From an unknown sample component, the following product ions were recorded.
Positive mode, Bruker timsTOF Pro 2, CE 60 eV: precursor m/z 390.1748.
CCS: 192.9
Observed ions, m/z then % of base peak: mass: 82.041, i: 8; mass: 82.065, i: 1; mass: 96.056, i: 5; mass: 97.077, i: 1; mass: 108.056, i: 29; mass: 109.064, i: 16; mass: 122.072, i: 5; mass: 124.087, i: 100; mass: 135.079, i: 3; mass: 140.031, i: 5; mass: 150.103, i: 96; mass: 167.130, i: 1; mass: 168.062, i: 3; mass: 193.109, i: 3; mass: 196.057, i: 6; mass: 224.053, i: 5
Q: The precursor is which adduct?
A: [M+H]+
Q: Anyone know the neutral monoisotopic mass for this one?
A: 389.1663
Q: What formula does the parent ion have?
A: C19H22F2N5O2+
Q: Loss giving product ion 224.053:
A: C8H14N4
Q: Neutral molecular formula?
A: C19H21F2N5O2
Q: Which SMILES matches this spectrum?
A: C(=O)(NC(C)c1nnc2n1CCCC2)C1CCN(c2ccc(F)c(F)c2)C1=O
